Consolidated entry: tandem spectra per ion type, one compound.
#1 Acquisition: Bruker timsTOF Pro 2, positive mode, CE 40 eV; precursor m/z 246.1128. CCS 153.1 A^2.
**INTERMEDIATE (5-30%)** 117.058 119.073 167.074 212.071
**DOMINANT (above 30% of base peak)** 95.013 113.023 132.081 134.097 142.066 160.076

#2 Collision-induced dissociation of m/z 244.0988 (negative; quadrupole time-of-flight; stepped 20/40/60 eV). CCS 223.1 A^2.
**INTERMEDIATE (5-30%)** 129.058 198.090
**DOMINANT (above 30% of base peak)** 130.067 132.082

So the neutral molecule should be 245.1055 from 246.1128 as [M+H]+; 245.1061 from 244.0988 as [M-H]-.
Formula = C14H15NO3
Fragments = from the [M-H]- precursor, 132.082 C9H10N-; 130.067 C9H8N-
Smiles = Cc1cccc2c1CCN2C(=O)C1(C(=O)O)CC1
Name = 1-(4-methyl-2,3-dihydro-1H-indole-1-carbonyl)cyclopropane-1-carboxylic acid
